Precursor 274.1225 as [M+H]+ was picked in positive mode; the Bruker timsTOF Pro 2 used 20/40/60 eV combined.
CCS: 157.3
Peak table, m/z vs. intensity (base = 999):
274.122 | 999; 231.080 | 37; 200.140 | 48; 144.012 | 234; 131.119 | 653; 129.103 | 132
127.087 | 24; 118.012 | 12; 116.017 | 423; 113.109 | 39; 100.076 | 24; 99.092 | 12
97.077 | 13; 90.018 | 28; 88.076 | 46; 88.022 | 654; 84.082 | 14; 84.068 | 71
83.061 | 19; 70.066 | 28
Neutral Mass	273.1147
Precursor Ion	C11H20N3O3S+
Formula	C11H19N3O3S
Name	3-{2-[4-(2-hydroxyethyl)piperazin-1-yl]-2-oxoethyl}-1,3-thiazolidin-4-one
Smiles	O=C(CN1CSCC1=O)N1CCN(CCO)CC1
